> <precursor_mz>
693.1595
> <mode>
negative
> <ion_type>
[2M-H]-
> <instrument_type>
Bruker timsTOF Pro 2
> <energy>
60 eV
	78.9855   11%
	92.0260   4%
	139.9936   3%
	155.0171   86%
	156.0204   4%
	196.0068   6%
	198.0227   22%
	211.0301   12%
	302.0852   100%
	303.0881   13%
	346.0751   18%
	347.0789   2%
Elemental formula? C17H17NO5S
Key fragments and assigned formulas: 346.0751 C17H16NO5S-, 302.0852 C16H16NO3S-, 198.0227 C8H8NO3S-, 196.0068 C8H6NO3S-, 155.0171 C7H7O2S-, 78.9855 CH3O2S-
Structural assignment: CS(=O)(=O)c1cccc(C(=O)NC(Cc2ccccc2)C(=O)O)c1
